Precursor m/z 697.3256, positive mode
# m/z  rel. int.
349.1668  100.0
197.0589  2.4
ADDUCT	[2M+H]+
NEUTRAL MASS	348.1586
FORMULA	C20H20N4O2
FRAGMENTS	349.1668 C20H21N4O2+
NAME	3-ethyl-7-(2-phenoxybenzoyl)-5H,6H,7H,8H-[1,2,4]triazolo[4,3-a]pyrazine
SMILES	CCc1nnc2n1CCN(C(=O)c1ccccc1Oc1ccccc1)C2
INSTRUMENT	Bruker timsTOF Pro 2
COLLISION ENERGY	40 eV
CCS	255.2
